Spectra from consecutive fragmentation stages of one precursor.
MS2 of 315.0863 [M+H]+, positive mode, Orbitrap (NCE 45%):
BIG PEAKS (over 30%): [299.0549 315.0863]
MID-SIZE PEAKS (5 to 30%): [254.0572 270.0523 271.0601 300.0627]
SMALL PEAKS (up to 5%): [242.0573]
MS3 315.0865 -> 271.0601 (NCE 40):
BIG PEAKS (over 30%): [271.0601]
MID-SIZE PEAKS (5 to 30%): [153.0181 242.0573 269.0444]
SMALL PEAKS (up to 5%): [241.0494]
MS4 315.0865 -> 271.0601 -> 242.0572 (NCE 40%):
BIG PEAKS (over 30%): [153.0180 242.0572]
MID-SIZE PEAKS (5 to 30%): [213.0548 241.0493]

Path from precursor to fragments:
C17H15O6+ -(C2H4O)-> C15H11O5+ -(CHO)-> C14H10O4+
{"formula": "C17H14O6", "np_class": "Shikimates and Phenylpropanoids > Flavonoids > Flavones", "smiles": "COc1cc(O)c2c(=O)cc(-c3ccc(O)c(OC)c3)oc2c1", "name": "Velutin", "reported_from": "Lethedon tannensis, Artemisia gmelinii, Vernonanthura nudiflora and 11 more"}
